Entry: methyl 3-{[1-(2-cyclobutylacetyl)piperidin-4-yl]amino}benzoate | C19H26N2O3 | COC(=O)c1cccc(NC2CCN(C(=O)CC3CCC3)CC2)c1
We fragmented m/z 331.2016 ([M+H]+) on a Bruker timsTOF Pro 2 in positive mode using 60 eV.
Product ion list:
84.082/1000
82.066/89
162.056/77
130.065/69
135.045/65
144.045/65
117.057/54
93.058/45
118.067/34
152.072/32
176.071/29
131.073/26
110.061/26
92.050/23
132.081/23
CCS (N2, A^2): 180.9
